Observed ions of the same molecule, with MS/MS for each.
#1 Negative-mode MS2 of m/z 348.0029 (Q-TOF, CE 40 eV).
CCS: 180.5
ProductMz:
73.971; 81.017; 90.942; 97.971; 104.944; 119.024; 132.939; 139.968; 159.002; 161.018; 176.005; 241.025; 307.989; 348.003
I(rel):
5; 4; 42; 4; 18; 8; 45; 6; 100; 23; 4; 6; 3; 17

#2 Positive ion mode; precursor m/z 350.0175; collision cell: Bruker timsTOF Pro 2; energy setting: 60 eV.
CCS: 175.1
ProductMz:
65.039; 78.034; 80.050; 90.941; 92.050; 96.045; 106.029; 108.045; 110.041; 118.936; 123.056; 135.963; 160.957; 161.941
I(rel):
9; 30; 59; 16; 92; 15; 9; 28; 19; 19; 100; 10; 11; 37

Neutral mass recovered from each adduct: 349.0102 from 348.0029 as [M-H]-; 349.0102 from 350.0175 as [M+H]+.
formula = C12H10ClF2N3O3S
fragments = from the [M+H]+ precursor, 161.941 C4HClNO2S+; 123.056 C6H7N2O+; 108.045 C6H6NO+; 92.050 C6H6N+; 80.050 C5H6N+
smiles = O=C(NCc1cccnc1OCC(F)F)c1snc(O)c1Cl
name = 4-chloro-N-{[2-(2,2-difluoroethoxy)pyridin-3-yl]methyl}-3-hydroxy-1,2-thiazole-5-carboxamide
